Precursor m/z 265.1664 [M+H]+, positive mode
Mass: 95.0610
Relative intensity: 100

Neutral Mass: 264.1586
Formula: C13H20N4O2
Fragments: 95.0610 C5H7N2+
Groups: amide; primary amine; pyrrolidine; imidazole
Smiles: Cn1ccnc1COCC(=O)N1CC2CCC2(N)C1
Instrument: Bruker timsTOF Pro 2
Collision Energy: 40 eV
Ccs: 163.1
